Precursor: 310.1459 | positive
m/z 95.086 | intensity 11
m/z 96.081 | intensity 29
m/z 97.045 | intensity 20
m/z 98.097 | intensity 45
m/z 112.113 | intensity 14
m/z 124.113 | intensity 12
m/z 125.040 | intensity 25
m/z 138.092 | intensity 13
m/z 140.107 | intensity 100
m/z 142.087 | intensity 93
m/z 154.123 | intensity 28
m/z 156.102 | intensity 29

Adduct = [M+H]+
Candidate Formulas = C17H16FN5 (-1.1 ppm), C16H20FNO4 (+3.2 ppm), C12H25ClN3O2P (+4.3 ppm); 28 CHNOPSFCl formulas within 10 ppm
Formula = C16H20FNO4
Precursor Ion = C16H21FNO4+
Smiles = O=C(O)CC1CCCN(C(=O)COc2ccccc2F)CC1
Instrument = Bruker timsTOF Pro 2
Collision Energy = 40 eV
